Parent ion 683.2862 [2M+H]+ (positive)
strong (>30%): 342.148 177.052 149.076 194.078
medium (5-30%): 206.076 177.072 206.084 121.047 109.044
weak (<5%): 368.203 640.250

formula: C16H16FN7O
diagnostic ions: 109.044 = fluorobenzyl
smiles: Cc1nc(C(=O)N2CCCC2c2cccc(F)c2)nn1-c1nnc[nH]1
instrument: Bruker timsTOF Pro 2
collision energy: 60 eV
ccs: 267.7
